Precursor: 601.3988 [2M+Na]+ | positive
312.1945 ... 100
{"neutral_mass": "289.2042", "formula": "C18H27NO2", "instrument": "Bruker timsTOF Pro 2", "collision_energy": "20 eV", "ccs": "242.4"}
